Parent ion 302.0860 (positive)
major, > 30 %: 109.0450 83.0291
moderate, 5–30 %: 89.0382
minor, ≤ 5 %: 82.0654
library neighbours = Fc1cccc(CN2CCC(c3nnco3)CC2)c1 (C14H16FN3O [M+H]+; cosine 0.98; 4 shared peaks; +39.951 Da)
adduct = [M+H]+
neutral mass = 301.0784
formula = C13H16FNO4S
precursor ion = C13H17FNO4S+
smiles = Cc1cc(S(=O)(=O)N2CCC(C)(C(=O)O)C2)ccc1F
name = 1-(4-fluoro-3-methylbenzenesulfonyl)-3-methylpyrrolidine-3-carboxylic acid
instrument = Bruker timsTOF Pro 2
collision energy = 60 eV
ccs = 161.6
